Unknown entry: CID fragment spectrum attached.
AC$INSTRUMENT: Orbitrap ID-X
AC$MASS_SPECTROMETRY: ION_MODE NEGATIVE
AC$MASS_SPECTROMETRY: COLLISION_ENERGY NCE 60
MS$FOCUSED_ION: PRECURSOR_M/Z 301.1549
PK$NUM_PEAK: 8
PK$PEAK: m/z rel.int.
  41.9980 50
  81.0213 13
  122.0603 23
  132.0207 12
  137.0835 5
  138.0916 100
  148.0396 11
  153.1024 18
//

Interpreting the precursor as [M-H]- gives M = 301.1549 + 1.0073, i.e. 302.1622 Da.
Got 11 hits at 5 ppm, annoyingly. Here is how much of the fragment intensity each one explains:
C12H23ClN6O 0.0 ppm, 95%
C11H23N6O2P +0.5 ppm, 100%
C10H19FN8O2 +2.2 ppm, 100%
C17H22N2O3 -2.9 ppm, 100%
C8H24FN6O3P -3.2 ppm, 24%
Tied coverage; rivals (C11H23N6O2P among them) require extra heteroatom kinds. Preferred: C17H22N2O3, -2.9 ppm, RDBE 8.
Main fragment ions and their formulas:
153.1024 C8H13N2O-, loss of C9H8O2
148.0396 C8H6NO2-, loss of C9H15NO
138.0916 C8H12NO-, loss of C9H9NO2
132.0207 C8H4O2-, loss of C9H17N2O
122.0603 C7H8NO-, loss of C10H13NO2
81.0213 C4H3NO-, loss of C13H18NO2
41.9980 CNO-, loss of C16H21NO2; cyanate
Portions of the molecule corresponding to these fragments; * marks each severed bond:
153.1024 *NNC1=CC(=O)CC(C)(C)C1
148.0396 *NC(=O)Cc1ccc(O*)cc1
138.0916 *NC1=CC(=O)CC(C)(C)C1
132.0207 *Oc1ccc(CC(*)=O)cc1
Structure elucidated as COc1ccc(CC(=O)NNC2=CC(=O)CC(C)(C)C2)cc1; its formula is C17H22N2O3.
